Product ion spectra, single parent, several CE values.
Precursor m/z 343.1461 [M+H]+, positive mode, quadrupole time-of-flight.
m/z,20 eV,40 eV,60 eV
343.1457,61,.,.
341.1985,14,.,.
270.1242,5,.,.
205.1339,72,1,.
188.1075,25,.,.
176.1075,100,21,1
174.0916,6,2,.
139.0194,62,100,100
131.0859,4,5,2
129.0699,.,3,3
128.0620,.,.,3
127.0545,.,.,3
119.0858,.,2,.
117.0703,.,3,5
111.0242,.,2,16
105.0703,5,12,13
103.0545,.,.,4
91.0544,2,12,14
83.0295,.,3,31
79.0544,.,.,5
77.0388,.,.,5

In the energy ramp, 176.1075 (C11H14NO+) starts as the base peak and 139.0194 (C7H4FO2+) ends as it.
1. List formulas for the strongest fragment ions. 205.1339 C12H17N2O+, 188.1075 C12H14NO+, 176.1075 C11H14NO+, 139.0194 C7H4FO2+, 111.0242 C6H4FO+, 105.0703 C8H9+, 91.0544 C7H7+, 83.0295 C5H4F+
2. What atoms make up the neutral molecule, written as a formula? C19H19FN2O3
3. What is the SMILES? CN1C(=O)CC(CNC(=O)c2ccc(O)cc2F)C1c1ccccc1
